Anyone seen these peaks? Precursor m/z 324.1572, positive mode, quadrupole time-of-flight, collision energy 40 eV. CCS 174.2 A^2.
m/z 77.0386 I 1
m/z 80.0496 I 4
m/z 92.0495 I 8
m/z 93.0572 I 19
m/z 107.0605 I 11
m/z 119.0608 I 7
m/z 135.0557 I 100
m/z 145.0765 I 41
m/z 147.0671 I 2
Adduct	[M+H]+
Formula	C16H17N7O
Precursor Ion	C16H18N7O+
Smiles	CC(NC(=O)NCc1ccncc1)c1nnnn1-c1ccccc1
Name	3-[1-(1-phenyl-1H-1,2,3,4-tetrazol-5-yl)ethyl]-1-[(pyridin-4-yl)methyl]urea
